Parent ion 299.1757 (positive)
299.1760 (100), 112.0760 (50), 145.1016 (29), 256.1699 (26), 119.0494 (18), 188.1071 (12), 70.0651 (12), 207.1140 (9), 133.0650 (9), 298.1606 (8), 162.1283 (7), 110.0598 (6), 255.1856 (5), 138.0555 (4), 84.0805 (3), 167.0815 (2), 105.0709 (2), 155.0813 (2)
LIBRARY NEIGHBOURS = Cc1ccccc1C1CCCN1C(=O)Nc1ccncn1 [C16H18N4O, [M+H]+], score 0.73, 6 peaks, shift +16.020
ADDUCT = [M+H]+
NEUTRAL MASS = 298.1681
CANDIDATE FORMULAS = C18H22N2O2 (+1.0 ppm), C15H23FN2O3 (-2.8 ppm), C16H21F3N2 (+9.2 ppm); 25 CHNOPSFCl formulas within 10 ppm
FORMULA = C18H22N2O2
FRAGMENTS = 255.1856 C17H23N2+, 138.0555 C7H8NO2+, 112.0760 C6H10NO+, 110.0598 C6H8NO+, 70.0651 C4H8N+
SMILES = CC(=O)NCCC(=O)NC(C)Cc1ccc2ccccc2c1
INSTRUMENT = Bruker timsTOF Pro 2
COLLISION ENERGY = 20 eV
CCS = 166.2
